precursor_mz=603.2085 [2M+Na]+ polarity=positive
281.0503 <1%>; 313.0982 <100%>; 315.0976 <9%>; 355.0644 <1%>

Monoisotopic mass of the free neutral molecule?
290.1089
Write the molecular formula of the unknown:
C15H18N2O2S
Instrument:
Bruker timsTOF Pro 2
Which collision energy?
40 eV
CCS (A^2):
232.8
